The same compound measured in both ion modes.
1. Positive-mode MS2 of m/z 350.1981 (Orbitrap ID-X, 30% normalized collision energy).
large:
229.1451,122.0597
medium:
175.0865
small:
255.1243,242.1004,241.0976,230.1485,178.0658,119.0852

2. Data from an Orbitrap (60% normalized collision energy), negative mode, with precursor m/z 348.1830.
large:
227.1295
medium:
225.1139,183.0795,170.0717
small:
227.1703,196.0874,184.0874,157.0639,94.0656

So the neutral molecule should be 349.1908 from 350.1981 as [M+H]+, 349.1903 from 348.1830 as [M-H]-.
Question: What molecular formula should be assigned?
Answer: C20H23N5O
Question: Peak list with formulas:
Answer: from the [M-H]- precursor, 227.1295 C13H15N4-; 225.1139 C13H13N4-; 183.0795 C11H9N3-; 170.0717 C10H8N3-
Question: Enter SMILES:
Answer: c1(-c2ccccc2)n[nH]c(C2CCN(C(=O)c3cc(C)[nH]c3C)CC2)n1
